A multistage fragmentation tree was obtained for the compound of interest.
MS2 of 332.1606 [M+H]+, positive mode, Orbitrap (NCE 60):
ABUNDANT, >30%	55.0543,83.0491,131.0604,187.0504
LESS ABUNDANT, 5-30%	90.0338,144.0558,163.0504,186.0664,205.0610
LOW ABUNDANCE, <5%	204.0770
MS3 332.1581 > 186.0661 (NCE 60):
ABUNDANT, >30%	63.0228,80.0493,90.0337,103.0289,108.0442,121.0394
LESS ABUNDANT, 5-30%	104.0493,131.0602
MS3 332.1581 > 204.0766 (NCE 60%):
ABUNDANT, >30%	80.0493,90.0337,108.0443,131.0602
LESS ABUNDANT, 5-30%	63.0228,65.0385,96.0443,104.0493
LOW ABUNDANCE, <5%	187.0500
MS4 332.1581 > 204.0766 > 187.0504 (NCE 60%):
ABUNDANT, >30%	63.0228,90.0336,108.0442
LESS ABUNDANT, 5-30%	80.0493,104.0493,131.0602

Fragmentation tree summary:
C17H22N3O4+ -(C7H14O3)-> C10H8N3O+
C17H22N3O4+ -(C7H12O2)-> C10H10N3O2+ -(H3N)-> C10H7N2O2+
Question: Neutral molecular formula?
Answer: C17H21N3O4
Question: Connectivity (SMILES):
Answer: C1OCCC(NC(=O)c2cccn3c(=O)cc(C)nc23)C1OCC
